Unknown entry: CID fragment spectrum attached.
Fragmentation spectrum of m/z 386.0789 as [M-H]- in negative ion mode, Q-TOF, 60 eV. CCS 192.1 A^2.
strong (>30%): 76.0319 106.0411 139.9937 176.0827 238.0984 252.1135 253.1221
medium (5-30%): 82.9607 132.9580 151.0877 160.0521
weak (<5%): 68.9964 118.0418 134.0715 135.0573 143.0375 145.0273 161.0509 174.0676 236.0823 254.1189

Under [M-H]-, neutral M equals 386.0789 + 1.0073 = 387.0862 Da.
168 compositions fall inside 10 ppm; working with C16H16F3N3O3S (-0.7 ppm; RDBE 9).
So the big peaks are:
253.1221 C15H15N3O-, loss of CF3O2S
252.1135 C15H14N3O-, loss of CHF3O2S
238.0984 C14H12N3O-, loss of C2H3F3O2S
176.0827 C9H10N3O-, loss of C7H5F3O2S
160.0521 C8H6N3O-, loss of C8H9F3O2S
132.9580 CF3O2S-, loss of C15H15N3O
106.0411 C5H4N3-, loss of C11H11F3O3S
Structural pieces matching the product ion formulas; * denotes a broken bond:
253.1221 *c1ccc(C(=O)Nc2cc(C)nc(C(C)C)n2)cc1
252.1135 *c1ccc(C(=O)Nc2cc(C)nc(C(C)C)n2)cc1
176.0827 *C(=O)Nc1cc(C)nc(C(C)C)n1
132.9580 *S(=O)(=O)C(F)(F)F
Spectrum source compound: Cc1cc(NC(=O)c2ccc(S(=O)(=O)C(F)(F)F)cc2)nc(C(C)C)n1, C16H16F3N3O3S.
